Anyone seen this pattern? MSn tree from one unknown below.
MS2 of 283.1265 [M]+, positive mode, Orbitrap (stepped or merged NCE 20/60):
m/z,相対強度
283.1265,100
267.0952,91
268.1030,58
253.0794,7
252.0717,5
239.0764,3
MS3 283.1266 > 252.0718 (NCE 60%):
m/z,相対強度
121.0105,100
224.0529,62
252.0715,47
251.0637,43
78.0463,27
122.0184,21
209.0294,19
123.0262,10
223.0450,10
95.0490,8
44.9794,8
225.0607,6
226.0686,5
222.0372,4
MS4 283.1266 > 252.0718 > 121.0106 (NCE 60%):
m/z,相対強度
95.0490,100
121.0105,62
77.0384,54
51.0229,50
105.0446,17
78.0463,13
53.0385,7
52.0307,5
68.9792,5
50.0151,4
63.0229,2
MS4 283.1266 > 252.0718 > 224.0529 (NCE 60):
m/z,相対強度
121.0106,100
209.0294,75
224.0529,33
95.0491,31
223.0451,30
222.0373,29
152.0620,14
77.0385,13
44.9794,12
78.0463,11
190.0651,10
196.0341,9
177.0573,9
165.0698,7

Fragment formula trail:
C17H19N2S+ -(C2H7)-> C15H12N2S+ -(CH2N)-> C14H10NS+
Formula	C17H19N2S+
Smiles	c1cc(N(C)C)ccc1-c1sc2cc(C)ccc2[n+]1C
